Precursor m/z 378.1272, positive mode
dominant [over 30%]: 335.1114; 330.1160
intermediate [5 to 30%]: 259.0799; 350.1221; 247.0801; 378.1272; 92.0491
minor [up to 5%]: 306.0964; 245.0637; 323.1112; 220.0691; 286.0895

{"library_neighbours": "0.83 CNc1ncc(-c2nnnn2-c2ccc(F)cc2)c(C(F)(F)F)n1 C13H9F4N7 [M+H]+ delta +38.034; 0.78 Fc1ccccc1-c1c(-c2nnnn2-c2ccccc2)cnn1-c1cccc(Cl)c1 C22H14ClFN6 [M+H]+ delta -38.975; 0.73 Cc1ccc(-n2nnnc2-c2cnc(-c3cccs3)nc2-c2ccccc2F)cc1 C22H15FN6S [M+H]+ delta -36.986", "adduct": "[M+H]+", "formula": "C16H14F3N7O", "name": "4-[5-(1-phenyl-1H-tetraazol-5-yl)-4-(trifluoromethyl)-2-pyrimidinyl]morpholine", "smiles": "FC(F)(F)c1nc(N2CCOCC2)ncc1-c1nnnn1-c1ccccc1", "instrument": "Orbitrap ID-X", "collision_energy": "30% (normalized)"}
